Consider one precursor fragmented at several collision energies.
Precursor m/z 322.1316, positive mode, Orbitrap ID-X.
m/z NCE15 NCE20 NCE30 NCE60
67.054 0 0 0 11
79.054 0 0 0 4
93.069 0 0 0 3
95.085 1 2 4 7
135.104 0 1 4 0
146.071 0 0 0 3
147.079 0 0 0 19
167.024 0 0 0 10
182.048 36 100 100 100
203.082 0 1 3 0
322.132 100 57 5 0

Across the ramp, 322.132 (C16H21ClN3O2+) is the base peak at the low end and 182.048 (C8H9ClN3+) at the high end.
- Precursor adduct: [M+H]+
- Elemental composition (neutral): C16H20ClN3O2
- SMILES: O1CCC(CCC(=O)Nc2nc3c(Cl)cccc3n2C)CC1
